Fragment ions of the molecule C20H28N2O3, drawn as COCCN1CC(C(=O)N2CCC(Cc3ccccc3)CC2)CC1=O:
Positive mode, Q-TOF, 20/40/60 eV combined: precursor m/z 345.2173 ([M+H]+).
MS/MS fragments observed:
# large (> 30 %)
345.2182, 313.1917, 110.0606, 258.1494, 88.0763
# medium (5–30 %)
91.0549, 82.0659, 176.1439, 230.1545, 188.1437, 117.0703
# small (≤ 5 %)
284.1654
Ion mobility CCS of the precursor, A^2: 190.4
